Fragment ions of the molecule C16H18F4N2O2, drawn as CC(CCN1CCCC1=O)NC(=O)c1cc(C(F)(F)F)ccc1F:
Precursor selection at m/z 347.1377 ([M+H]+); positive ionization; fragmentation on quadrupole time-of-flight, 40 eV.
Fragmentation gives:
262.086/9 C12H12F4NO+|234.055/6|191.012/42 C8H3F4O+|140.108/27 C8H14NO+|139.124/9 C8H15N2+|98.061/100 C5H8NO+|86.061/6 C4H8NO+|70.066/5 C4H8N+
